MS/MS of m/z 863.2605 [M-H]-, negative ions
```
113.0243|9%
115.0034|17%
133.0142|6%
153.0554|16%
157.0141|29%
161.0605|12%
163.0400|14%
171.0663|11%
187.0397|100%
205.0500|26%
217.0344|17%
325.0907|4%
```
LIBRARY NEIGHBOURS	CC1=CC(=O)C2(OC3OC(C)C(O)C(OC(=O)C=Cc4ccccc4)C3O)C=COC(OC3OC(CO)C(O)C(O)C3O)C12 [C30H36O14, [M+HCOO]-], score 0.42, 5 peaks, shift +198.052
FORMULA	C40H48O21
CLASS	Organic acids and derivatives > Carboxylic acids and derivatives > Pentacarboxylic acids and derivatives
SMILES	CC(C)CC1(C(=O)OCc2ccc(OC3OC(CO)C(O)C(O)C3O)cc2)CC(=O)OC(C(=O)O)CC(=O)OCC2OC(O1)C(OC(=O)C=Cc1ccc(O)cc1)C(O)C2O
INSTRUMENT	Orbitrap ID-X
COLLISION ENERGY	30% (normalized)
